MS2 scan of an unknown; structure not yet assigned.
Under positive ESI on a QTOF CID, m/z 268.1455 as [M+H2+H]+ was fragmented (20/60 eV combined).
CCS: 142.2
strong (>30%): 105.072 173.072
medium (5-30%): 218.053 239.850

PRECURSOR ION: C16H18N3O+
FORMULA: C16H15N3O
RDBE: 11
GROUPS: benzene ring; pyridine; pyrimidine
SMILES: n1ccc2c(=O)n(CCCc3ccccc3)cnc2c1
